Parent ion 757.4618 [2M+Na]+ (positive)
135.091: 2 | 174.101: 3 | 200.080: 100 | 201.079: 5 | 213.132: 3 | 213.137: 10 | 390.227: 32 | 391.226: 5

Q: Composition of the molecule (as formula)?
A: C21H29N5O
Q: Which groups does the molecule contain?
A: aniline nitrogen, urea, benzene ring, piperidine, imidazole
Q: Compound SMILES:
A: O=C(NCc1cn2c(n1)CCCC2)NCc1ccccc1N1CCCCC1
Q: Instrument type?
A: Bruker timsTOF Pro 2
Q: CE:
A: 60 eV
Q: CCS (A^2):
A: 276.3
